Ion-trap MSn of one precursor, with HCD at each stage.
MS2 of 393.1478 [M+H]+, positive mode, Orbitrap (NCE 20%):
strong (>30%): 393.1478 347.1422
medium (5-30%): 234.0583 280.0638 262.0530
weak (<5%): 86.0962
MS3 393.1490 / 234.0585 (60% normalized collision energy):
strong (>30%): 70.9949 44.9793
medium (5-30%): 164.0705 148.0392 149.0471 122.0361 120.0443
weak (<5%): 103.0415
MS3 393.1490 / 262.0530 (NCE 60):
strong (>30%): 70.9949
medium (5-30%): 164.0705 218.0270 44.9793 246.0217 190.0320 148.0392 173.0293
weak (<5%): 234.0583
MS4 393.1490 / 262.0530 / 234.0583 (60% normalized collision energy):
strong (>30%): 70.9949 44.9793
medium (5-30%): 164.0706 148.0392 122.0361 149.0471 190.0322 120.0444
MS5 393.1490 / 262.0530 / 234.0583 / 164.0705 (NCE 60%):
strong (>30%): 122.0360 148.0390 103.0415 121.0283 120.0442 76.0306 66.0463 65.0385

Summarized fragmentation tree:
C19H25N2O5S+, minus C7H13NO3 gives C12H12NO2S+
C19H25N2O5S+, minus C6H13NO2 gives C13H12NO3S+, minus CO gives C12H12NO2S+
- Determine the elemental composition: C19H24N2O5S
- Structure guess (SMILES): COc1cccc(-c2nc(CC(=O)NC(CC(C)C)C(=O)O)cs2)c1OC
